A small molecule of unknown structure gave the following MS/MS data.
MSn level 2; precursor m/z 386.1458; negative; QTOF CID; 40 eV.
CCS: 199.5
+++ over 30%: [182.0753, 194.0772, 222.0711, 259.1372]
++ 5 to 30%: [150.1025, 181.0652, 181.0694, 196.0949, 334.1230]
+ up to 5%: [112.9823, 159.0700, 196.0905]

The [M-H]- assignment implies a neutral mass of 386.1458 + 1.0073 = 387.1531 Da.
Taking C19H22FN5OS from the 90 candidates at 10 ppm (+0.4 ppm error, RDBE 11).
My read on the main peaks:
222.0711 C10H12N3OS-, loss of C9H9FN2
182.0753 C8H12N3S-, loss of C11H9FN2O
150.1025 C8H12N3-, loss of C11H9FN2OS
Explained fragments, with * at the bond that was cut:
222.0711 *C(=O)CSc1nnc(CC2CCCC2)[nH]1
182.0753 *Sc1nnc(CC2CCCC2)[nH]1
150.1025 *c1nnc(CC2CCCC2)[nH]1
Final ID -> N#CCCN(C(=O)CSc1nnc(CC2CCCC2)[nH]1)c1ccc(F)cc1 | C19H22FN5OS
